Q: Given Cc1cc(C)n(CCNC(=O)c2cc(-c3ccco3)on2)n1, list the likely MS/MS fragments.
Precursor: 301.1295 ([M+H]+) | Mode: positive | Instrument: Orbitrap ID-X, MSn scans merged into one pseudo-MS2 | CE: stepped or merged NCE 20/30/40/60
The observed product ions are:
45.033 (0.20)
51.023 (0.07)
53.039 (0.02)
56.049 (0.02)
70.029 (0.03)
78.034 (0.12)
95.013 (0.23)
97.076 (0.16)
105.045 (0.11)
106.029 (0.13)
161.034 (0.22)
166.097 (0.02)
180.029 (0.24)
205.061 (1.00)
301.130 (0.39)
